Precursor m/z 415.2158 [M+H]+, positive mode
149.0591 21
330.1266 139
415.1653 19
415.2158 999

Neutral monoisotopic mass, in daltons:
414.2089
Empirical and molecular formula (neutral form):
C22H30N4O2S
Any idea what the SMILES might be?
CCOc1ccc(C(=O)N2CCN(c3nc(CN4CCCCC4)cs3)CC2)cc1
Compound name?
1-(4-ETHOXYBENZOYL)-4-{4-[(PIPERIDIN-1-YL)METHYL]-1,3-THIAZOL-2-YL}PIPERAZINE
Instrument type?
Orbitrap ID-X
CE:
20% (normalized)
